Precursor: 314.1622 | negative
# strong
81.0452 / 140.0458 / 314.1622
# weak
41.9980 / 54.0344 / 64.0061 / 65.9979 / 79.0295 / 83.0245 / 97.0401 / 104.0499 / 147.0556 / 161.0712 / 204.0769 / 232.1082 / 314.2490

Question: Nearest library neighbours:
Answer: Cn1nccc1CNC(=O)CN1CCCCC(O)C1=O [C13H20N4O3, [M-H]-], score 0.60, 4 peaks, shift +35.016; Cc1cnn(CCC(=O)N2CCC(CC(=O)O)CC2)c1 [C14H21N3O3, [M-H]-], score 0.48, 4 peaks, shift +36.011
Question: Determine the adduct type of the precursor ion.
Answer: [M-H]-
Question: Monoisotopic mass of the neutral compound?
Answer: 315.1695
Question: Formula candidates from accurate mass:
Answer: C16H21N5O2 (-0.2 ppm), C11H24F3N5S (-3.1 ppm), C15H25NO6 (+4.1 ppm), C13H27F2NO3S (+4.8 ppm); 12 CHNOPSFCl formulas within 5 ppm
Question: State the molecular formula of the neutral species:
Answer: C16H21N5O2
Question: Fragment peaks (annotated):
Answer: 140.0458 C5H6N3O2-; 97.0401 C4H5N2O-; 81.0452 C4H5N2-; 79.0295 C4H3N2-; 41.9980 CNO-
Question: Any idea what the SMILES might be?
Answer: n1(C2CC3CCC(C2)N3c2cc(=O)n(C)c(=O)[nH]2)cc(C)cn1
Question: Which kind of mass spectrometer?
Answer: Orbitrap ID-X
Question: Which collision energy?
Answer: NCE 20/60 merged
